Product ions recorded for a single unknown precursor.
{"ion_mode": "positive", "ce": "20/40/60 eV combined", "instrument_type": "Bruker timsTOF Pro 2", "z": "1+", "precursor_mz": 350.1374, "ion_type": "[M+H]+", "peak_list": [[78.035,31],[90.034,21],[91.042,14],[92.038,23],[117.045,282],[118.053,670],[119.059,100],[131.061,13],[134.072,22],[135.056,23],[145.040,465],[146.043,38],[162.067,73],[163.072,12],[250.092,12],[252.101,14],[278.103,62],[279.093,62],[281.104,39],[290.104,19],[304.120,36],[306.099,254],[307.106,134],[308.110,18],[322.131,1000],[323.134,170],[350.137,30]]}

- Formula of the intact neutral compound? C17H15N7O2
- Give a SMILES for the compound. COc1ccc(NC(=O)c2ccc3nccn3c2)cc1-n1nnnc1C
